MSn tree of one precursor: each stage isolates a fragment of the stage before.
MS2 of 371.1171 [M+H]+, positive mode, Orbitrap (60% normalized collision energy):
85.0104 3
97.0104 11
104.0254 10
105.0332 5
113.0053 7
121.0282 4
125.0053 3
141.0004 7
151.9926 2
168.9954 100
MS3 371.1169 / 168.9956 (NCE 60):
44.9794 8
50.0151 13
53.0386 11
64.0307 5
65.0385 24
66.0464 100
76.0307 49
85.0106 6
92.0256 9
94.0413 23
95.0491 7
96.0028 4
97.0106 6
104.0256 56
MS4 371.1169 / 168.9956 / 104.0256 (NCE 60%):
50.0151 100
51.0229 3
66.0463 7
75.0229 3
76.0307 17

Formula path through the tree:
C18H19N4O3S+, minus C11H14N4 gives C7H5O3S+, minus HO2S gives C7H4O+
Formula: C18H18N4O3S
Smiles: CC(C)S(=O)(=O)c1ccccc1C(=O)Nc1cccc(-c2ncn[nH]2)c1
